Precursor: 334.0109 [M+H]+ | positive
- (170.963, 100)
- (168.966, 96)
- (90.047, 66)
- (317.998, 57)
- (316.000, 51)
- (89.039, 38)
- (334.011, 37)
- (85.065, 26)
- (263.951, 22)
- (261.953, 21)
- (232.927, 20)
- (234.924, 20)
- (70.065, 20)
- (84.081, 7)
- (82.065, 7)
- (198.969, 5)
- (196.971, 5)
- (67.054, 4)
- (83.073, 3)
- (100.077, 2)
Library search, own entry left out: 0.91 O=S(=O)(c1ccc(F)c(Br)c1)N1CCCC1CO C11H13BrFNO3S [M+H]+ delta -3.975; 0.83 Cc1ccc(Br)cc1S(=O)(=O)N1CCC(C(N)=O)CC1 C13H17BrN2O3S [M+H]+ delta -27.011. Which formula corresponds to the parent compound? C12H16BrNO3S. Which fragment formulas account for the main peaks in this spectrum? 261.953 C8H9BrNO2S+, 168.966 C7H6Br+, 90.047 C7H6+, 89.039 C7H5+, 85.065 C5H9O+, 84.081 C5H10N+, 82.065 C5H8N+, 70.065 C4H8N+. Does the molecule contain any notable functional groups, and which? alcohol, sulfonamide, benzene ring, pyrrolidine, aryl bromide. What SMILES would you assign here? Cc1cc(Br)cc(S(=O)(=O)N2CCCC2CO)c1. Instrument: Bruker timsTOF Pro 2. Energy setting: stepped 20/40/60 eV. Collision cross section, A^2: 162.9.
